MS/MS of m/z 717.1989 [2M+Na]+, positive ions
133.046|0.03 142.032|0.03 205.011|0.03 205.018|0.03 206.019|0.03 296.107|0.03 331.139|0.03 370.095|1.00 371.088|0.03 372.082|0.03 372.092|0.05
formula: C15H17N5O3S
smiles: Nc1cc(N)nc(SCC(=O)Nc2ccc3c(c2)OCCCO3)n1
name: 2-[(4,6-diaminopyrimidin-2-yl)sulfanyl]-N-(3,4-dihydro-2H-1,5-benzodioxepin-7-yl)acetamide
instrument: Bruker timsTOF Pro 2
collision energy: 60 eV
ccs: 253.1
